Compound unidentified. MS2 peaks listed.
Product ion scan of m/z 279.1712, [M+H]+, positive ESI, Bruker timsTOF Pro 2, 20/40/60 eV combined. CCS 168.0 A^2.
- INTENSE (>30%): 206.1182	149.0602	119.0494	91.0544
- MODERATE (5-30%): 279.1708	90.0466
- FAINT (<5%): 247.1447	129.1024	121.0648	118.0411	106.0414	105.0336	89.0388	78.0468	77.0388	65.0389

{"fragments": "206.1182 C12H16NO2+, 149.0602 C9H9O2+, 119.0494 C8H7O+, 106.0414 C7H6O+, 105.0336 C7H5O+, 91.0544 C7H7+, 90.0466 C7H6+, 89.0388 C7H5+", "formula": "C15H22N2O3", "smiles": "CCNC(=O)CN(CC)Cc1cccc(C(=O)OC)c1", "name": "methyl 3-({ethyl[(ethylcarbamoyl)methyl]amino}methyl)benzoate"}
